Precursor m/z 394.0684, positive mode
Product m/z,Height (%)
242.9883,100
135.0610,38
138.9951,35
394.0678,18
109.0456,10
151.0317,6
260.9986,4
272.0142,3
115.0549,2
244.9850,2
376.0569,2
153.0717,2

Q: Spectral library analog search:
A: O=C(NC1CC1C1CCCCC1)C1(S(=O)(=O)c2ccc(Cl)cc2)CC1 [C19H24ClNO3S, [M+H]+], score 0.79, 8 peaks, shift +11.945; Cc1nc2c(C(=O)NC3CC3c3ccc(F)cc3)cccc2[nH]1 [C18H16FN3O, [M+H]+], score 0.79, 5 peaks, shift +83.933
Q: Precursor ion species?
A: [M+H]+
Q: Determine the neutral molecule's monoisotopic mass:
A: 393.0602
Q: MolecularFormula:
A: C19H17ClFNO3S
Q: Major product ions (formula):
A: 242.9883 C10H8ClO3S+, 135.0610 C9H8F+, 109.0456 C7H6F+
Q: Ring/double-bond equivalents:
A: 11
Q: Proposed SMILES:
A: c1(S(=O)(=O)C2(C(=O)NC3CC3c3ccc(F)cc3)CC2)ccc(Cl)cc1
Q: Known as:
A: 1-(4-chlorobenzenesulfonyl)-N-[(1R,2S)-2-(4-fluorophenyl)cyclopropyl]cyclopropane-1-carboxamide
Q: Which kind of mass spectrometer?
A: Bruker timsTOF Pro 2
Q: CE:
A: 20 eV
Q: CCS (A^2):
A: 192.5
